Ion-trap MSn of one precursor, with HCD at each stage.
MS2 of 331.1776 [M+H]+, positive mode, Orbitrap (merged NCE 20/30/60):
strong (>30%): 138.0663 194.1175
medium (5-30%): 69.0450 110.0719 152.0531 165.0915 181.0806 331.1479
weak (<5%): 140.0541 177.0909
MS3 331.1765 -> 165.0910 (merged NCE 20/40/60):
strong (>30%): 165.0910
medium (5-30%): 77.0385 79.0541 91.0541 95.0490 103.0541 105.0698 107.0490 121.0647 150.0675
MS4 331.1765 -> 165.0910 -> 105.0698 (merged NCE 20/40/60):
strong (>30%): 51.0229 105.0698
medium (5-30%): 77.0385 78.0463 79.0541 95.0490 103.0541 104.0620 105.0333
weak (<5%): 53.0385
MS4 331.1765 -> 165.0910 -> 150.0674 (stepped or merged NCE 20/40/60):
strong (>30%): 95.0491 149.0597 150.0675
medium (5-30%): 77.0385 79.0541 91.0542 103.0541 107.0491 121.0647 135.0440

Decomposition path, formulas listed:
C17H23N4O3+ -(C7H10N4O)-> C10H13O2+ -(C2H4O2)-> C8H9+
C17H23N4O3+ -(C7H10N4O)-> C10H13O2+ -(CH3)-> C9H10O2+
Q: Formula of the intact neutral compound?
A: C17H22N4O3
Q: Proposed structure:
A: COc1cc2c(cc1OC)CN(C(=O)Nc1cc(C)nn1C)CC2
Q: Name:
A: N-(1,3-dimethyl-1H-pyrazol-5-yl)-6,7-dimethoxy-1,2,3,4-tetrahydroisoquinoline-2-carboxamide
